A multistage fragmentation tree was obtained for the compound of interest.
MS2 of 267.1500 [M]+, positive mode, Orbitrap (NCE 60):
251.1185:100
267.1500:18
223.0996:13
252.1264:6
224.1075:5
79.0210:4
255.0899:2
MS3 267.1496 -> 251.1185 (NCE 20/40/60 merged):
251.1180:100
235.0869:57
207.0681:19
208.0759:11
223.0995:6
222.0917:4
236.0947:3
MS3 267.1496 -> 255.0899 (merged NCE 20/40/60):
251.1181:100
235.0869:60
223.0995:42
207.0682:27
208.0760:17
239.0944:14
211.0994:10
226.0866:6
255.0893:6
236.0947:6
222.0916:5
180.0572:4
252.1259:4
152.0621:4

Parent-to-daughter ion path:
C17H19N2O+ -(CH4)-> C16H15N2O+
Q: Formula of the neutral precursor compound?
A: C17H19N2O+
Q: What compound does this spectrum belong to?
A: 3,6-bis(dimethylamino)xanthylium
Q: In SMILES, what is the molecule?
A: CN(C)c1ccc2cc3ccc(=[N+](C)C)cc-3oc2c1
